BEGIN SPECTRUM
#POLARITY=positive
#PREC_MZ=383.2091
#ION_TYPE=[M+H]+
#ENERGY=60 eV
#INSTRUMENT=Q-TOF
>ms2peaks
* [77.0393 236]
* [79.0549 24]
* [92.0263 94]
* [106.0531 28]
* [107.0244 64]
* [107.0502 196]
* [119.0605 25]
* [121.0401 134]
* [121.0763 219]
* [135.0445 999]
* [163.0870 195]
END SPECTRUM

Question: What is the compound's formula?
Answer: C21H26N4O3
Question: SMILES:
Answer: COc1ccc(C(=O)N2CCN(C(=O)c3cnc4n3C(C)CCC4)CC2)cc1
